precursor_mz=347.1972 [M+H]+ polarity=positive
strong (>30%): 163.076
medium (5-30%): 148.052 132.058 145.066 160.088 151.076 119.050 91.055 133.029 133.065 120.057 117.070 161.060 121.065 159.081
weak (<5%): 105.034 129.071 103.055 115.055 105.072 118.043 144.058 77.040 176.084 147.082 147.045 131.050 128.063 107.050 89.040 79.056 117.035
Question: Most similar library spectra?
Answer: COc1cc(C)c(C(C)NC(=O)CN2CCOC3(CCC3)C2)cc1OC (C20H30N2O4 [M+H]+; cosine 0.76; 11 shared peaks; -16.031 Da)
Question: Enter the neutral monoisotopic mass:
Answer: 346.1893
Question: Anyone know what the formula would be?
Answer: C19H26N2O4
Question: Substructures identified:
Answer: amide, lactam, methoxy, benzene ring
Question: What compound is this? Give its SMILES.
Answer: COc1ccc(C2(C(=O)NC3CCC(=O)NC3C)CCC2)cc1OC
Question: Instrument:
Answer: Bruker timsTOF Pro 2
Question: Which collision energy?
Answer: 60 eV
Question: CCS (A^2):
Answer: 178.1
